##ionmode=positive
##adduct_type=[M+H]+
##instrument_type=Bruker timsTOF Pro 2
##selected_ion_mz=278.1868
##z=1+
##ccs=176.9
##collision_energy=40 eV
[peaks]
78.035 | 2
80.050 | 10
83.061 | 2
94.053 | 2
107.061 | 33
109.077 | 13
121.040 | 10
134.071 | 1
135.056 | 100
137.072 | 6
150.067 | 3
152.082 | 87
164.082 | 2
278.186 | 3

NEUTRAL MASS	277.1790
FORMULA	C15H23N3O2
GROUPS	amide, pyridine
SMILES	c1cc(C(=O)NC(CC)C2CCOCC2)cnc1NC
NAME	6-(methylamino)-N-[1-(oxan-4-yl)propyl]pyridine-3-carboxamide
